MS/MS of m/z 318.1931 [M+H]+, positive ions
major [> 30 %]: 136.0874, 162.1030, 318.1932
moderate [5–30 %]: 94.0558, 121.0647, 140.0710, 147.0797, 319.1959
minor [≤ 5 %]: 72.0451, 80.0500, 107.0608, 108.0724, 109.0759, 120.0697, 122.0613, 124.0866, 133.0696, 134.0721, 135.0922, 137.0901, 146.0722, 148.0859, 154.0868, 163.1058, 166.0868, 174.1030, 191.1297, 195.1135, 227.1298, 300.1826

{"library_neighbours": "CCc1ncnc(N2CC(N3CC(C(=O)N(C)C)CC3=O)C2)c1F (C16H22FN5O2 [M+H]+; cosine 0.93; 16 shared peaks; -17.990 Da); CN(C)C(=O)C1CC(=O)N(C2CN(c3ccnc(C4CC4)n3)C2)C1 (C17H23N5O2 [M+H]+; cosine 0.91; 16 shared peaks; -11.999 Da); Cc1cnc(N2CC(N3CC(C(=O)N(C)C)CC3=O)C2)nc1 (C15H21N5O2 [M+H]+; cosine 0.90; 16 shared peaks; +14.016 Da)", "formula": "C16H23N5O2", "neutral_losses": "H2O (water) to 300.1826", "name": "1-[1-(6-ethylpyrimidin-4-yl)azetidin-3-yl]-N,N-dimethyl-5-oxopyrrolidine-3-carboxamide", "smiles": "CCc1cc(N2CC(N3CC(C(=O)N(C)C)CC3=O)C2)ncn1", "instrument": "Bruker timsTOF Pro 2", "collision_energy": "stepped 20/40/60 eV", "ccs": "181.4"}
